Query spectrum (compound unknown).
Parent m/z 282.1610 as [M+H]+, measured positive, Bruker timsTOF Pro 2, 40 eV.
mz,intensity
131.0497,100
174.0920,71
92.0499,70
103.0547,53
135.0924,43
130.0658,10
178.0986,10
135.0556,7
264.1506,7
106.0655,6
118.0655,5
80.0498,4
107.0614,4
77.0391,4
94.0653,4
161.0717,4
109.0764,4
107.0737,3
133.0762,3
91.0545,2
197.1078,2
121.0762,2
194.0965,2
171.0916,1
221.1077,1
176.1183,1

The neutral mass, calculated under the [M+H]+ assumption, is 282.1610 - 1.0073 = 281.1537 Da.
Searched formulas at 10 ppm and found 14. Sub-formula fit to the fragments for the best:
C14H20FN3O2 -0.8 ppm, 97%
C15H24NO2P -2.6 ppm, 78%
C17H19N3O +3.2 ppm, 99%
C14H23N3OS -8.7 ppm, 96%
Going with C17H19N3O here - most fragments fit it, +3.2 ppm off, RDBE 10.
Observed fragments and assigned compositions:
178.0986 C9H12N3O+, loss of C8H8
174.0920 C11H12NO+, loss of C6H8N2
135.0924 C8H11N2+, loss of C9H9NO
131.0497 C9H7O+, loss of C8H13N3
130.0658 C9H8N+, loss of C8H12N2O
103.0547 C8H7+, loss of C9H13N3O
92.0499 C6H6N+, loss of C11H14N2O
Fragmentation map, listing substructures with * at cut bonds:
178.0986 *C(=O)NCCN(*)Cc1ccccn1
174.0920 *CCNC(=O)CC(*)c1ccccc1
135.0924 *CCN(*)Cc1ccccn1
131.0497 *C(=O)CC(*)c1ccccc1
The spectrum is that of 7-phenyl-1-[(pyridin-2-yl)methyl]-1,4-diazepan-5-one, C17H19N3O, SMILES O=C1CC(c2ccccc2)N(Cc2ccccn2)CCN1.
